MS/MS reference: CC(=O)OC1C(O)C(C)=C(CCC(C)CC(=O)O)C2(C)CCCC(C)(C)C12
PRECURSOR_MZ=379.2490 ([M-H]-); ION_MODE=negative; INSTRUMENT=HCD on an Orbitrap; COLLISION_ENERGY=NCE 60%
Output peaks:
Peak m/z | int
59.013 | 1000
69.034 | 21
135.031 | 35
151.076 | 30
163.076 | 20
165.128 | 21
181.086 | 33
189.127 | 22
219.138 | 31
259.205 | 33
287.200 | 94
319.226 | 46
